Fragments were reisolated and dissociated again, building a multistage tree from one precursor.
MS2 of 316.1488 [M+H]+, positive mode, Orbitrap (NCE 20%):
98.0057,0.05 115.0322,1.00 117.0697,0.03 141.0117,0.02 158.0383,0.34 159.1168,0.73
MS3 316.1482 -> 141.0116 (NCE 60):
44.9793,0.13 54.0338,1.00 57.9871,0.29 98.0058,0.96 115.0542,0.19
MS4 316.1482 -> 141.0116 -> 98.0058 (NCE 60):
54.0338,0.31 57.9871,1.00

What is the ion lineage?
C17H22N3OS+ -(C12H17N)-> C5H5N2OS+ -(CHNO)-> C4H4NS+
Which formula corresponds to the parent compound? C17H21N3OS. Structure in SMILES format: C1CC(NC(=O)NCc2nccs2)c2ccccc2C1(C)C.
